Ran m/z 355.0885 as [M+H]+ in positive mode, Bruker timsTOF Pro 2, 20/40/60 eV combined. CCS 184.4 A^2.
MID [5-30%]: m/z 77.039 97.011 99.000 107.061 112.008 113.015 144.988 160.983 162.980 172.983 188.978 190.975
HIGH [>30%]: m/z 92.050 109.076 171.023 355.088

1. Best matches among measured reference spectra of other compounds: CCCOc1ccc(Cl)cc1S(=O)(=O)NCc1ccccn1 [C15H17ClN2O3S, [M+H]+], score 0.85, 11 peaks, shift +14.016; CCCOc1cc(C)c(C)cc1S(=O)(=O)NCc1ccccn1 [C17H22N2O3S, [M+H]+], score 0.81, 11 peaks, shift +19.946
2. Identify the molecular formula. C16H19ClN2O3S
3. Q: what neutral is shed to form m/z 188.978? C9H14N2O
4. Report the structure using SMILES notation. CCCOc1cc(C)c(Cl)cc1S(=O)(=O)NCc1ccccn1
